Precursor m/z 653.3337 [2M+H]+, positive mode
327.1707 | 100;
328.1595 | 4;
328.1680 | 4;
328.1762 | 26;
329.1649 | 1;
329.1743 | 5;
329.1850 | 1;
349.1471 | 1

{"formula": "C19H22N2O3", "precursor_ion": "C38H45N4O6+", "fragments": "327.1707 C19H23N2O3+", "instrument": "Bruker timsTOF Pro 2", "collision_energy": "20 eV", "ccs": "251.0"}
